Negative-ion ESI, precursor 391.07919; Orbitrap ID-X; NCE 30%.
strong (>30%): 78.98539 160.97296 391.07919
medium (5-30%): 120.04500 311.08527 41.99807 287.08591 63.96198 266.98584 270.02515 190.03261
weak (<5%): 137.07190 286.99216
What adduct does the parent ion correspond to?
[M-H]-
Formulas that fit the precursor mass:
C18H20N2O4S2 (0.0 ppm), C10H19ClF6N4OS (-1.9 ppm), C18H24Cl2FO2P (-2.6 ppm), C11H23ClFN4O4PS (+3.7 ppm), C20H22Cl2N2S (-4.1 ppm); 101 CHNOPSFCl formulas within 5 ppm
Elemental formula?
C18H20N2O4S2
Annotate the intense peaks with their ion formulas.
311.08527 C17H15N2O2S-; 160.97296 C5H5O2S2-; 120.04500 C7H6NO-; 78.98539 CH3O2S-; 41.99807 CNO-
Neutral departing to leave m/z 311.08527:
CH4O2S
Q: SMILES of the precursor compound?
CS(=O)(=O)c1csc(C(=O)N2CCC(NC(=O)c3ccccc3)CC2)c1
